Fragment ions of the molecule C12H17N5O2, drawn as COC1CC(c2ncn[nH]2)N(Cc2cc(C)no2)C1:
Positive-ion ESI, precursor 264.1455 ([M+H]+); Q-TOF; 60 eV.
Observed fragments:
strong (>30%): 96.045 [C5H6NO+]
medium (5-30%): 68.051 [C4H6N+] 78.035 [C5H4N+] 80.051 [C5H6N+] 82.030 [C4H4NO+] 92.050 [C6H6N+] 94.066 [C6H8N+] 120.058 [C6H6N3+]
weak (<5%): 70.041 [C2H4N3+] 86.062 [C4H8NO+] 93.046 [C5H5N2+] 93.058 [C6H7N+] 104.050 106.067 108.057 [C5H6N3+] 108.081 117.058 119.049 122.072 [C6H8N3+] 163.088 [C9H11N2O+]
